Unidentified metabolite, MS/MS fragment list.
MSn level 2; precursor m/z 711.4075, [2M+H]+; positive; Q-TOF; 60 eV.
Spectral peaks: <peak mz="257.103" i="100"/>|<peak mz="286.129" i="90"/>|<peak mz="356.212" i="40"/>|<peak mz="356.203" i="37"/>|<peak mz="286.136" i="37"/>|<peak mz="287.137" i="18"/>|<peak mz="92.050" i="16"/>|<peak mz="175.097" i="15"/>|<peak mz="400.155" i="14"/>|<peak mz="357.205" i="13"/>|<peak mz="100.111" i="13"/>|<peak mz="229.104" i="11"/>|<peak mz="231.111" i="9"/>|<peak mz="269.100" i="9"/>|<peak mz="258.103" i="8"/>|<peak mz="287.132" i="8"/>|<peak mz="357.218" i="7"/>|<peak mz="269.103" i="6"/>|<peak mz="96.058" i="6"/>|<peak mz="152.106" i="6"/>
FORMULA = C19H25N5O2
GROUPS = amide; lactam; pyridine; pyrazole
SMILES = CCC(CC)N1CC(C(=O)Nc2cnn(Cc3ccccn3)c2)CC1=O
